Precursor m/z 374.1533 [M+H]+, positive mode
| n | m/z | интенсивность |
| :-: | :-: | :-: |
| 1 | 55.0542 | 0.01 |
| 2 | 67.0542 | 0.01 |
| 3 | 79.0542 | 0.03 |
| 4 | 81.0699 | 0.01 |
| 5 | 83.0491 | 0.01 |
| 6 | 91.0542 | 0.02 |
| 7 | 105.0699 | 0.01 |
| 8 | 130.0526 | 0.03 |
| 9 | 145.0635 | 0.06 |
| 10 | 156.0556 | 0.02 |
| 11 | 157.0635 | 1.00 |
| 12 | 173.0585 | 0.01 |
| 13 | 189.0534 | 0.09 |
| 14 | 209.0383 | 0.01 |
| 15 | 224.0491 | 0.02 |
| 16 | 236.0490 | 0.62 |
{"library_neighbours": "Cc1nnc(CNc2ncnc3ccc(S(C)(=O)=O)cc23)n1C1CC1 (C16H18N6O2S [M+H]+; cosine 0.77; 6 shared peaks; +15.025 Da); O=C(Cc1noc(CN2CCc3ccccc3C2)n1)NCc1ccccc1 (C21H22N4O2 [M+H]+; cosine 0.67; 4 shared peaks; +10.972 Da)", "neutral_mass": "373.1460", "candidate_formulas": "C19H23N3O3S (0.0 ppm), C14H26F2NO6P (-1.5 ppm), C22H19F4N (+1.8 ppm), C20H16FN7 (+2.4 ppm); 44 CHNOPSFCl formulas within 5 ppm", "formula": "C19H23N3O3S", "fragments": "236.0490 C10H10N3O2S+, 145.0635 C8H7N3+, 130.0526 C8H6N2+, 79.0542 C6H7+", "smiles": "c1(N2CC3(CCOCC3)C2C2CC2)ncnc2ccc(S(C)(=O)=O)cc12", "name": "4-{1-cyclopropyl-7-oxa-2-azaspiro[3.5]nonan-2-yl}-6-methanesulfonylquinazoline", "instrument": "Orbitrap ID-X", "collision_energy": "NCE 60%"}
